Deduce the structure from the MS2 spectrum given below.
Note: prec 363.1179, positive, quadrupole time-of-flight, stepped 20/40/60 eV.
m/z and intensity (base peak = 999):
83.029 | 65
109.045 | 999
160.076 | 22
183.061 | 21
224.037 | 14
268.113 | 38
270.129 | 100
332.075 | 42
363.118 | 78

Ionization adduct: [M+H]+. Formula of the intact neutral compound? C18H19FN2O3S. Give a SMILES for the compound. CN(Cc1ccccc1F)S(=O)(=O)c1ccc(N2CCCC2=O)cc1.
